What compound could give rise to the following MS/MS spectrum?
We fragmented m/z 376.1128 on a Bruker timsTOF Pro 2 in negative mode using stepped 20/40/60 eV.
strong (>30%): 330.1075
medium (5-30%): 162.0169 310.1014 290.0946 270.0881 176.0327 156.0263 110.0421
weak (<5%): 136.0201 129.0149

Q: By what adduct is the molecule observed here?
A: [M+HCOO]-
Q: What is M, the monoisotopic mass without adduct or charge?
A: 331.1144
Q: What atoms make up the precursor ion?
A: C15H17F3N3O5-
Q: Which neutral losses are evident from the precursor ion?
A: CH2O2 (formic acid from the adduct) to 330.1075
Q: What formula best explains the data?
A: C14H16F3N3O3
Q: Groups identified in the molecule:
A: amide; pyridine; piperidine; trifluoromethyl
Q: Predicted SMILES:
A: NC(=O)C1CCCN(C(=O)Cn2cc(C(F)(F)F)ccc2=O)C1
Q: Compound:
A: 1-{2-[2-oxo-5-(trifluoromethyl)-1,2-dihydropyridin-1-yl]acetyl}piperidine-3-carboxamide
